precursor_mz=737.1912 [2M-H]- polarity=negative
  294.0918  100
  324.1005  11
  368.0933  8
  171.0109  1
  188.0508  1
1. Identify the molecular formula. C15H19N3O6S
2. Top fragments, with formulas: 294.0918 C13H16N3O3S-
3. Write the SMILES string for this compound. COc1cc(S(=O)(=O)NCc2cc(C)nn2C)cc(C(=O)O)c1OC
4. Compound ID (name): 5-{[(1,3-dimethyl-1H-pyrazol-5-yl)methyl]sulfamoyl}-2,3-dimethoxybenzoic acid
5. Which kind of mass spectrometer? Bruker timsTOF Pro 2
6. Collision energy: 40 eV
7. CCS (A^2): 253.1
